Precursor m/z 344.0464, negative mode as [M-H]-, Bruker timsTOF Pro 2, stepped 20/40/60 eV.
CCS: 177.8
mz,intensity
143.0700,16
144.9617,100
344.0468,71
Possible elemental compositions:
C15H17Cl2NO4 (+0.6 ppm), C9H6F3N9O3 (-2.6 ppm), C11H21ClNO5PS (-8.6 ppm); 106 CHNOPSFCl formulas within 10 ppm
Assigned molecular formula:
C15H17Cl2NO4
Equivalents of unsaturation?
7
What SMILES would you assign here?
C1CC(CNC(=O)c2cc(Cl)ccc2Cl)(C(=O)OC)CCO1
